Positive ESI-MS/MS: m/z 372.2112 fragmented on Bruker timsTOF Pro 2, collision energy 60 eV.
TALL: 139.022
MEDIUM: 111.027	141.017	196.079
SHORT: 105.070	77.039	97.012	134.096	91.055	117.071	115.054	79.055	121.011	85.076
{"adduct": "[M+H]+", "formula": "C21H29N3OS", "diagnostic_ions": "77.039 = phenyl", "groups": "amide; tertiary amine; benzene ring; piperazine; thiophene", "smiles": "c1cccc(C2CN(C)CCN2CCCNC(=O)c2sccc2CC)c1"}
